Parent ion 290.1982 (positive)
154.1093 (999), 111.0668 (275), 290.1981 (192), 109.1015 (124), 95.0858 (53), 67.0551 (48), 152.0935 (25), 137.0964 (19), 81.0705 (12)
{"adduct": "[M+H]+", "formula": "C15H23N5O", "smiles": "O=C(CC1CC2CCC1C2)N1CCN(c2nc[nH]n2)CC1", "instrument": "Bruker timsTOF Pro 2", "collision_energy": "20/40/60 eV combined", "ccs": "173.1"}
